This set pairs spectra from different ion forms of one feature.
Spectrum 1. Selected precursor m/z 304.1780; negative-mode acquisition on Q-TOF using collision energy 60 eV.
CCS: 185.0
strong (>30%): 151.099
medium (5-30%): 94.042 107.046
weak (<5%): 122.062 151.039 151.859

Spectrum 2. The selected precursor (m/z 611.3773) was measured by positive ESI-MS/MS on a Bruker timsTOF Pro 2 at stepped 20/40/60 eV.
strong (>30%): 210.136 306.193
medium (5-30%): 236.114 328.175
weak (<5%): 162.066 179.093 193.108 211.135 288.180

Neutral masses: 305.1853 from 304.1780 as [M-H]-, 305.1850 from 611.3773 as [2M+H]+.
1. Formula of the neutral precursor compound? C15H23N5O2
2. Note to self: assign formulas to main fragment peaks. from the [M-H]- precursor, 151.099 C7H11N4-, 122.062 C7H8NO-, 94.042 C4H4N3-
3. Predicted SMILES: c1(C(=O)NC)nc(C2CCN(C(=O)CC3CC3C)CC2)n[nH]1
